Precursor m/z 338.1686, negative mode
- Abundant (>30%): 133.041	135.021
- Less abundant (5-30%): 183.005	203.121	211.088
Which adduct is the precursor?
[M-H]-
Which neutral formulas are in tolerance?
C17H23F2N3O2 (+0.1 ppm), C12H24ClF2N7 (+2.6 ppm), C13H30N3O3PS (+3.9 ppm), C15H25N5O2S (+8.8 ppm); 31 CHNOPSFCl formulas within 10 ppm
Determine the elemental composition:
C17H23F2N3O2
What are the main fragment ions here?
211.088 C13H11N2O-; 135.021 C6H3N2O2-; 133.041 C7H5N2O-
Canonical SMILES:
CC1CCN(C(=O)Nc2cccc(OCC(F)F)n2)CC12CCC2
Instrument:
Bruker timsTOF Pro 2
Which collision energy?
60 eV
Collision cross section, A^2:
182.5
